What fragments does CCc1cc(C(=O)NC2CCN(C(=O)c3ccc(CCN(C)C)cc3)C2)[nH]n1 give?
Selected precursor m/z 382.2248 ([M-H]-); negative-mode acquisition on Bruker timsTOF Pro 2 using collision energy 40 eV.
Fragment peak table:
[
95.0622(1000)
137.0708(35)
138.0677(58)
146.0610(20)
162.0670(23)
178.0974(479)
190.0991(303)
191.1196(116)
270.1585(36)
382.2199(105)
]
